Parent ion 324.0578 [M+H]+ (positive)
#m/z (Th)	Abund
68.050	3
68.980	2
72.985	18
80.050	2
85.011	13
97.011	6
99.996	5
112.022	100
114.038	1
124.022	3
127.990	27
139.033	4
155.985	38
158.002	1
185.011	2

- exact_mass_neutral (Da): 323.0495
- What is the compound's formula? C14H14ClN3O2S
- Elemental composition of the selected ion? C14H15ClN3O2S+
- Which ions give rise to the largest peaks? 155.985 C6H3ClNO2+; 127.990 C5H3ClNO+; 112.022 C5H6NS+
- What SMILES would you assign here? CCOc1ncc(C(=O)N2CCc3ncsc3C2)cc1Cl
- Instrument: Bruker timsTOF Pro 2
- Collision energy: 60 eV
- Collision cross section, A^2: 183.3
